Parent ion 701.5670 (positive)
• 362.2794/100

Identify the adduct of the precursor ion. [2M+Na]+. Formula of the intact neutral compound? C19H37N3O2. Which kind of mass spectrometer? Bruker timsTOF Pro 2. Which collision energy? 20 eV. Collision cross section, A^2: 277.3.
